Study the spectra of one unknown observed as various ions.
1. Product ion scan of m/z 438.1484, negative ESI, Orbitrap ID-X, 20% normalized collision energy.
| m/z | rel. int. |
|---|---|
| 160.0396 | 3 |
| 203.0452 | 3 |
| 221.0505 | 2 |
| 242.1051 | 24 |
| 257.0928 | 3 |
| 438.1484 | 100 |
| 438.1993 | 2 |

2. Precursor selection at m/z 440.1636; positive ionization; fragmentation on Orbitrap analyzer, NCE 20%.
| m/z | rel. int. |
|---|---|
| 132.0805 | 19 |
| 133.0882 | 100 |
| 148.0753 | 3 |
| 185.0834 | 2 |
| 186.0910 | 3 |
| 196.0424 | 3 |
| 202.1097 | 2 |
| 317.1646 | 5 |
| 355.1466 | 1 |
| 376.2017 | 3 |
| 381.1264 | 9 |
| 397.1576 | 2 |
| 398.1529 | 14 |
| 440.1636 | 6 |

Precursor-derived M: 439.1557 from 438.1484 as [M-H]-, 439.1563 from 440.1636 as [M+H]+.
1. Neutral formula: C23H25N3O4S
2. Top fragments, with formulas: from the [M-H]- precursor, 242.1051 C14H14N2O2-
3. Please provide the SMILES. CCc1noc(NC(C)=O)c1-c1ccc(C)c(S(=O)(=O)N2CCCc3ccccc32)c1
4. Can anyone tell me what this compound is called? N-{3-ETHYL-4-[4-METHYL-3-(1,2,3,4-TETRAHYDROQUINOLINE-1-SULFONYL)PHENYL]-1,2-OXAZOL-5-YL}ACETAMIDE
